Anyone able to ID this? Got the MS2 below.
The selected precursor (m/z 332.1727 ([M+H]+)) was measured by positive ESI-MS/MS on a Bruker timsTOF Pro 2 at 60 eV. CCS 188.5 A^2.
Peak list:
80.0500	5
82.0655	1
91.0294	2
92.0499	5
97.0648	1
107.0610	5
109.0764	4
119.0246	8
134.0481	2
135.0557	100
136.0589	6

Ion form [M+H]+; neutral M computed as 332.1727 - 1.0073 = 331.1654.
How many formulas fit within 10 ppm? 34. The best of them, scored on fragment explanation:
C13H22FN5O4 -0.5 ppm, 100%
C16H21N5O3 +3.0 ppm, 100%
C14H23F2N5S +3.6 ppm, 100%
C14H18FN9 -4.5 ppm, 96%
C10H22N9O2P +6.1 ppm, 100%
Parsimony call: C16H21N5O3 (+3.0 ppm, RDBE 9) beats C13H22FN5O4, which covers the fragments equally but needs more heteroatom kinds.
Main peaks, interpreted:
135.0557 C7H7N2O+, loss of C9H15N3O2
119.0246 C6H3N2O+, loss of C10H19N3O2
107.0610 C6H7N2+, loss of C10H15N3O3
92.0499 C6H6N+, loss of C10H16N4O3
80.0500 C5H6N+, loss of C11H16N4O3
Fragment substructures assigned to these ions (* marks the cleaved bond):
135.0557 *C(=O)Nc1ccc(C)nc1
119.0246 *C(=O)Nc1ccc(*)nc1
107.0610 *Nc1ccc(C)nc1
92.0499 *c1ccc(C)nc1
The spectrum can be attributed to 1-[(3-methyl-1,2,4-oxadiazol-5-yl)(oxan-4-yl)methyl]-3-(6-methylpyridin-3-yl)urea, C16H21N5O3, c1cc(NC(=O)NC(c2nc(C)no2)C2CCOCC2)cnc1C.
Chiral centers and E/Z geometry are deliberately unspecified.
